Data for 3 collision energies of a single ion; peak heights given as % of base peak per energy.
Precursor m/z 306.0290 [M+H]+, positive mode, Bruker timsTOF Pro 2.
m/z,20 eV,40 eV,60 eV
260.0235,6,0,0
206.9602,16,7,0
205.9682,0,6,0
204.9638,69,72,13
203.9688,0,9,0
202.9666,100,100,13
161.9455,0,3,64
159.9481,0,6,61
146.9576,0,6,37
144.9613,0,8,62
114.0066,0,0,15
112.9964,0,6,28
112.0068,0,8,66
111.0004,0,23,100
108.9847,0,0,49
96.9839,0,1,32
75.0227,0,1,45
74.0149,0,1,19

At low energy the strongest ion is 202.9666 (C8H5Cl2O2+), but at high energy 111.0004 (C6H4Cl+) outgrows it.
{"fragments": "202.9666 C8H5Cl2O2+; 159.9481 C6H2Cl2O+; 144.9613 C6H3Cl2+; 112.0068 C6H5Cl+; 111.0004 C6H4Cl+; 108.9847 C6H2Cl+", "formula": "C12H13Cl2NO4", "smiles": "C(=O)(O)C(C)(C)NC(=O)c1cc(Cl)c(OC)c(Cl)c1"}
